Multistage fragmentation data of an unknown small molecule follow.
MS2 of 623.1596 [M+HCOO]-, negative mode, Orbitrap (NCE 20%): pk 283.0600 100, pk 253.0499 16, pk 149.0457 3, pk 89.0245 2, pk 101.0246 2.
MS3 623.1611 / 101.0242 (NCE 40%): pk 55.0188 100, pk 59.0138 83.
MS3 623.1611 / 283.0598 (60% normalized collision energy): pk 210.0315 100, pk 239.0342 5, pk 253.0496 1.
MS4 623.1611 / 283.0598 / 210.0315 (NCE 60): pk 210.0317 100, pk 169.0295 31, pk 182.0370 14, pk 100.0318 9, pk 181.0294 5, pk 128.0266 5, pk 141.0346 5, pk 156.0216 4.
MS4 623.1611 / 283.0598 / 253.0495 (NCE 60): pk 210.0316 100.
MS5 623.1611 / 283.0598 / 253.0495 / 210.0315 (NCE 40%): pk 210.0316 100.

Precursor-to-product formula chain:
C28H31O16-, minus C24H26O13 gives C4H5O3-
C28H31O16-, minus C12H20O11 gives C16H11O5-, minus CH2O gives C15H9O4-, minus C2H3O gives C13H6O3-
So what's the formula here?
C27H30O14
SMILES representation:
COc1c(CO)c(OC2OC(COC3OCC(O)C(O)C3O)C(O)C(O)C2O)cc2c1C(=O)c1ccccc1C2=O
Compound:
damnacanthol-3-O-beta-primeveroside
Family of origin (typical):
Rubiaceae
